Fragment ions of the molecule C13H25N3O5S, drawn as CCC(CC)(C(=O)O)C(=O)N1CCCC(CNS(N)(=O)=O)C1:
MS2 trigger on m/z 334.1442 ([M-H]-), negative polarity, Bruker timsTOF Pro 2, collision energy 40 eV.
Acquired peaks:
msms = [(290.155,406),(211.182,73),(192.082,1000),(182.155,27),(94.993,303),(79.982,160),(78.973,97),(77.966,57)]
